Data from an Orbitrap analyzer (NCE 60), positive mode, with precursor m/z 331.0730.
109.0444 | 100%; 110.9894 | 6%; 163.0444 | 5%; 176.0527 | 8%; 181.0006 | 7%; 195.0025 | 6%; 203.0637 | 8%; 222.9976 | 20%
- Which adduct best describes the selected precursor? [M+H]+
- What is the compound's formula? C17H15FN2S2
- Can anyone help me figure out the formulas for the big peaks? 109.0444 C7H6F+
- Which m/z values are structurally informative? 109.0444 = fluorobenzyl
- Write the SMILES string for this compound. Cc1nc(SCc2ccc(F)cc2)c2c3c(sc2n1)CCC3
- Name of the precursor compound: 4-[(4-fluorobenzyl)sulfanyl]-2-methyl-6,7-dihydro-5H-cyclopenta[4,5]thieno[2,3-d]pyrimidine
